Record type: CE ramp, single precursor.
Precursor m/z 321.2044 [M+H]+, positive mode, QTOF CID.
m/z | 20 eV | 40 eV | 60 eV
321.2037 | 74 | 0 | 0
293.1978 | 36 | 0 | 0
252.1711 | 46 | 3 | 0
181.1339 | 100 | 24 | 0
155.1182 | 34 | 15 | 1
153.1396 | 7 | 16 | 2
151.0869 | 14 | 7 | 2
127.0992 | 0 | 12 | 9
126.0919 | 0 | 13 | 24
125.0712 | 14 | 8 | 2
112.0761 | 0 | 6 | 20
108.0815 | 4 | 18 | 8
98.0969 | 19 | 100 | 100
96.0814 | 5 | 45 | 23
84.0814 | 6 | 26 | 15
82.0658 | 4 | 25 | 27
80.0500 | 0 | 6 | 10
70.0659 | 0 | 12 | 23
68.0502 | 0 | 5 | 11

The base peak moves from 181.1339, C10H17N2O+, at the lowest energy to 98.0969, C6H12N+, at the highest.
Note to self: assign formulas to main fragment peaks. 181.1339 C10H17N2O+, 155.1182 C8H15N2O+, 153.1396 C9H17N2+, 151.0869 C8H11N2O+, 127.0992 C5H11N4+, 126.0919 C7H12NO+, 125.0712 C6H9N2O+, 112.0761 C6H10NO+
What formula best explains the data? C15H24N6O2
SMILES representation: CCN1CCCC(N2CC(NC(=O)Cc3cnnn3C)C2)C1=O
Library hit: N-[1-(1-ethyl-2-oxopiperidin-3-yl)azetidin-3-yl]-2-(1-methyl-1H-1,2,3-triazol-5-yl)acetamide
